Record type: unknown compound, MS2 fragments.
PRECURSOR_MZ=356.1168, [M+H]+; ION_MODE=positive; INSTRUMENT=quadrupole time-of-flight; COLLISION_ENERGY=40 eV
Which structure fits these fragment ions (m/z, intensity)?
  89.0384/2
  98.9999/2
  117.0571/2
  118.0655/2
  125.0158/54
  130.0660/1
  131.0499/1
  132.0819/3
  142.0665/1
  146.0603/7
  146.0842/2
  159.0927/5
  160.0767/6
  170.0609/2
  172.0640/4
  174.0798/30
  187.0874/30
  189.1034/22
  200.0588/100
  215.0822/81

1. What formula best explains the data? C19H18ClN3O2
2. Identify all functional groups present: amide, methoxy, benzene ring, pyrazole, aryl chloride
3. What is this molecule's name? N-[(4-chlorophenyl)methyl]-3-(2-methoxyphenyl)-1-methyl-1H-pyrazole-4-carboxamide
4. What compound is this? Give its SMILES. COc1ccccc1-c1nn(C)cc1C(=O)NCc1ccc(Cl)cc1
